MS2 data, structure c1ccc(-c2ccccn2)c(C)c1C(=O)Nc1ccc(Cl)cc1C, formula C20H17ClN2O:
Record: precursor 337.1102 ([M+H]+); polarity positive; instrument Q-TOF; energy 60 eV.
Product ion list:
Dominant (> 30 %): 167.0735 [C12H9N+] | Intermediate (5–30 %): 140.0266 [C7H7ClN+] 141.0699 166.0656 [C12H8N+] 196.0764 [C13H10NO+] | Minor (≤ 5 %): 78.0344 [C5H4N+] 115.0548 125.0160 [C7H6Cl+] 153.0579 [C11H7N+] 170.0967 [C12H12N+]
